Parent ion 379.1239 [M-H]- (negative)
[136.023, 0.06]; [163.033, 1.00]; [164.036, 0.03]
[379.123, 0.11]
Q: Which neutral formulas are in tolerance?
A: C20H20N4O2S (+1.3 ppm), C12H25FO12 (-4.8 ppm), C13H23ClFN6O2P (+5.0 ppm), C17H21ClF4N2O (+8.7 ppm), C16H24Cl2F2N4 (-9.0 ppm); 134 CHNOPSFCl formulas within 10 ppm
Q: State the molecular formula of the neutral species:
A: C20H20N4O2S
Q: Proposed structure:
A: Cc1ccc2nc(NC(=O)C3CCN(C(=O)c4ccccn4)CC3)sc2c1
Q: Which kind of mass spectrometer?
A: Bruker timsTOF Pro 2
Q: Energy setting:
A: 40 eV
Q: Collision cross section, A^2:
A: 201.7
